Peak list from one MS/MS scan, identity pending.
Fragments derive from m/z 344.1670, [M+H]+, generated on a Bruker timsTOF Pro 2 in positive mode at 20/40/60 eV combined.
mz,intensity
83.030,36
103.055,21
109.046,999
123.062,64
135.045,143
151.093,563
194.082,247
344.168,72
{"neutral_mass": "343.1584", "fragments": "194.082 C10H12NO3+, 151.093 C10H12F+, 123.062 C8H8F+, 109.046 C7H6F+", "diagnostic_ions": "109.046 = fluorobenzyl", "formula": "C20H22FNO3", "rdbe": "10", "groups": "amide; benzene ring; aryl fluoride", "smiles": "CC(C)C(c1ccc(F)cc1)N(C)C(=O)Cc1ccc2c(c1)OCO2"}
